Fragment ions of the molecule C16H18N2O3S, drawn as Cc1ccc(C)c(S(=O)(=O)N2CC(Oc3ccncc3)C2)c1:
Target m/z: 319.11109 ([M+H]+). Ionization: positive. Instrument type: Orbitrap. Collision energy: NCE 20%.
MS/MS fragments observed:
105.07003 7
123.08031 30
133.07590 15
162.97368 3
169.03181 74
180.98425 5
195.04736 3
224.07408 100
264.06909 22
319.11130 35
